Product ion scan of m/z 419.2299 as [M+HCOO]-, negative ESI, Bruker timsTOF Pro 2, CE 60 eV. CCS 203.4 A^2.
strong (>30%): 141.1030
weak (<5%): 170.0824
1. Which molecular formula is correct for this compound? C20H30N4O3
2. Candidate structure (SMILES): c1(OC)ccccc1N1CCC(CNC(=O)N2CCCC(CC(N)=O)C2)C1
